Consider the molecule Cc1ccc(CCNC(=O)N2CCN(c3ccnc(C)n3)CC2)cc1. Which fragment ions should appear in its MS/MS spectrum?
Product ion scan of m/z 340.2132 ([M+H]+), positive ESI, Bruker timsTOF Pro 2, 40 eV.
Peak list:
70.0652[2.2](C4H8N+)  95.0608[4.1](C5H7N2+)  109.0768[4.0](C6H9N2+)  110.0719[4.5](C5H8N3+)  119.0859[5.8](C9H11+)  136.0877[48.8](C7H10N3+)  162.1029[7.3](C9H12N3+)  163.1001[3.7](C8H11N4+)  179.1298[100.0](C9H15N4+)  205.1093[6.0](C10H13N4O+)  340.2131[2.7](C19H26N5O+)
Ion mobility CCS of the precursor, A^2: 183.6
